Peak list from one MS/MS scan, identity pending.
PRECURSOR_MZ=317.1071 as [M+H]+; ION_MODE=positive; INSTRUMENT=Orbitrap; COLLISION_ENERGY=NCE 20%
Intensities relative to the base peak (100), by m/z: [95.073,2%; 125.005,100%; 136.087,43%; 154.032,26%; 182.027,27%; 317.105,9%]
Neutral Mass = 316.0994
Precursor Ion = C15H17N4O2S+
Fragments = 154.032 C7H8NOS+; 136.087 C7H10N3+; 125.005 C6H5OS+
Formula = C15H16N4O2S
Rdbe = 10
Groups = amide; thiophene
Smiles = CCn1cccc1-c1noc(CNC(=O)c2sccc2C)n1
